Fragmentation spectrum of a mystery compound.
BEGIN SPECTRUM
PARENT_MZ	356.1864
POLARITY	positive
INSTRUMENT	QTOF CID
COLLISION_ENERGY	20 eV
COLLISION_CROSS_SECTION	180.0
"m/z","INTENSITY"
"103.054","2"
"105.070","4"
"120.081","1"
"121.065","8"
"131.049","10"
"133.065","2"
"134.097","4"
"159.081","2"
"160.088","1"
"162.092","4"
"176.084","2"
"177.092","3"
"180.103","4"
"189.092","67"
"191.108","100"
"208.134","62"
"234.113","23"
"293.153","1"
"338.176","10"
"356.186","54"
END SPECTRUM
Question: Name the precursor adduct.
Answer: [M+H]+
Question: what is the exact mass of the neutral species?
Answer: 355.1784
Question: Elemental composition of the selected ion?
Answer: C21H26NO4+
Question: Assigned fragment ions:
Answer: 208.134 C12H18NO2+, 191.108 C12H15O2+, 189.092 C12H13O2+
Question: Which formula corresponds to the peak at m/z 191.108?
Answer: C12H15O2+
Question: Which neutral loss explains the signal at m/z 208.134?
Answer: C9H8O2
Question: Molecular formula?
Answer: C21H25NO4
Question: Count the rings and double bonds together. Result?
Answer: 10
Question: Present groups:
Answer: amide, alcohol, methoxy, benzene ring
Question: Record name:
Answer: (2S)-1-{3-[(3,5-dimethoxyphenyl)methyl]azetidin-1-yl}-2-hydroxy-3-phenylpropan-1-one
Question: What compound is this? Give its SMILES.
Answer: COc1cc(CC2CN(C(=O)C(O)Cc3ccccc3)C2)cc(OC)c1
